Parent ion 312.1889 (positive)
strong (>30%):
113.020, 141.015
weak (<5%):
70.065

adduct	[M+H]+
neutral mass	311.1809
formula	C16H23F2N3O
fragments	141.015 C7H3F2O+; 113.020 C6H3F2+
smiles	CC(CNC(=O)c1ccc(F)c(F)c1)CN1CCN(C)CC1
instrument	Bruker timsTOF Pro 2
collision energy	60 eV
ccs	172.5
